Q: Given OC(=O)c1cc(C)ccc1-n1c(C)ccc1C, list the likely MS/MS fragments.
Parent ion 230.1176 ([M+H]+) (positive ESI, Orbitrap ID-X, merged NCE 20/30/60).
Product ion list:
S (30-100%): m/z 197.0835 [C13H11NO+] 212.1070 [C14H14NO+] 230.1173 [C14H16NO2+]
M (5-30%): m/z 154.0648 [C11H8N+] 168.0805 [C12H10N+] 169.0884 [C12H11N+] 184.1122 [C13H14N+] 196.0754 [C13H10NO+]
W (0-5%): m/z 128.0617 182.0599 [C12H8NO+] 194.0962 [C14H12N+] 210.0911
